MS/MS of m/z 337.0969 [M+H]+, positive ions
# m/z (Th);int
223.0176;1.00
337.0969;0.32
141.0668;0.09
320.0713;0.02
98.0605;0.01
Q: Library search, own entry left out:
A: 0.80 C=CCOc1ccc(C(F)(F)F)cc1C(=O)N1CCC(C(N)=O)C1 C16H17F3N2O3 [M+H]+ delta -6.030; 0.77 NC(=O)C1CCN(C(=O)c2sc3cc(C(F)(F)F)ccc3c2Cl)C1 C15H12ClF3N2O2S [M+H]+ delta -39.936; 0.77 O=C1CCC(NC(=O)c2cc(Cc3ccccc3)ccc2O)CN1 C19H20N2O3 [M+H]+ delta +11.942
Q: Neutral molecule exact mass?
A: 336.0892
Q: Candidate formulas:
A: C14H16N4O4S (+1.2 ppm), C11H23ClF2N2OS2 (-3.6 ppm), C14H17ClN6S (-8.2 ppm); 94 CHNOPSFCl formulas within 10 ppm
Q: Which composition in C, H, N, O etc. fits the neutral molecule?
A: C14H16N4O4S
Q: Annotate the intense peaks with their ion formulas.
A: 223.0176 C9H7N2O3S+, 141.0668 C6H9N2O2+
Q: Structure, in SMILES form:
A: CS(=O)(=O)c1nc(C(=O)N2CCC(C(N)=O)C2)c2ccccn12
Q: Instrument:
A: Bruker timsTOF Pro 2
Q: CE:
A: 20 eV
Q: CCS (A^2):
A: 173.2
